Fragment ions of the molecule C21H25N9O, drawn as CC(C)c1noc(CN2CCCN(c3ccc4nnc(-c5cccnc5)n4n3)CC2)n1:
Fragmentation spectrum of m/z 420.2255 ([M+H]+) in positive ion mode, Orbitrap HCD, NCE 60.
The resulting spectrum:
above 30% of base peak: m/z 133.0757 / 265.1195
5-30%: m/z 58.0649 / 70.0648 / 79.0287 / 80.0491 / 82.0648 / 105.0444 / 107.0600 / 111.0914 / 177.0326 / 188.0487 / 198.0774 / 225.0885 / 239.1039 / 251.1037 / 308.1617
below 5%: m/z 83.0601 / 96.0804 / 106.0648
